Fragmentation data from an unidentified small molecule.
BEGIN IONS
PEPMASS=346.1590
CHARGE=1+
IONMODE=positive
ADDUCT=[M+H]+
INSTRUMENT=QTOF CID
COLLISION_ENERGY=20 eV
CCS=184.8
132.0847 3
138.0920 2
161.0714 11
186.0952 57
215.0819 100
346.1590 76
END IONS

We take [M+H]+, so the intact neutral weighs 346.1590 - 1.0073 = 345.1517 Da.
57 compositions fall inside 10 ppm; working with C18H23N3O2S (+1.8 ppm; RDBE 9).
Fragment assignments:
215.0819 C12H11N2O2+, loss of C6H13NS
186.0952 C9H16NOS+, loss of C9H8N2O
161.0714 C9H9N2O+, loss of C9H15NOS
132.0847 C6H14NS+, loss of C12H10N2O2
All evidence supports C18H23N3O2S with the connectivity S(C)C1CCN(C(=O)CCn2cnc3c(C)cccc3c2=O)CC1.
